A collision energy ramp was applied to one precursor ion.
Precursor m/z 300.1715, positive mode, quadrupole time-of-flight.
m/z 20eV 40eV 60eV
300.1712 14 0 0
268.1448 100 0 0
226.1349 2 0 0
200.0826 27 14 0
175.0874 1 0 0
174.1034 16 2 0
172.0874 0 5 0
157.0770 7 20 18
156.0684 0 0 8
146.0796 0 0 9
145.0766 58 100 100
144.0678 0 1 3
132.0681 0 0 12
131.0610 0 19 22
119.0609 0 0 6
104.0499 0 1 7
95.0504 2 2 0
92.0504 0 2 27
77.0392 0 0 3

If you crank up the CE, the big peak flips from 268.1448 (C16H18N3O+) to 145.0766 (C9H9N2+).
In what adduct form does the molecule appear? [M+H]+
Major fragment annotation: 268.1448 C16H18N3O+; 200.0826 C11H10N3O+; 174.1034 C10H12N3+; 157.0770 C10H9N2+; 145.0766 C9H9N2+; 132.0681 C8H8N2+; 131.0610 C8H7N2+; 92.0504 C6H6N+
Which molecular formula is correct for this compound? C17H21N3O2
Compound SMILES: N1(C(=O)CC2(OC)CCC2)CC(c2nc3ccccc3[nH]2)C1
